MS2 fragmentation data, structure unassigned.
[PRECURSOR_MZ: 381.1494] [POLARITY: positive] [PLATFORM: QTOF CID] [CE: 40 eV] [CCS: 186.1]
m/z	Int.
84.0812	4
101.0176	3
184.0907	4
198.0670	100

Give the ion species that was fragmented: [M+H]+
Can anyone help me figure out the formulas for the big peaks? 198.0670 C11H8N3O+; 184.0907 C8H14N3S+; 84.0812 C5H10N+
Identify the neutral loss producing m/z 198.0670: C8H13N3S
Which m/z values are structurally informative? 84.0812 = tetrahydropyridinium (piperidine type)
Identify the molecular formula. C19H20N6OS
Structural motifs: urea, benzene ring, piperidine, thiazole, pyrimidine
Structure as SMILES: C1CC(Nc2nccs2)CCN1C(=O)Nc1cnc(-c2ccccc2)nc1
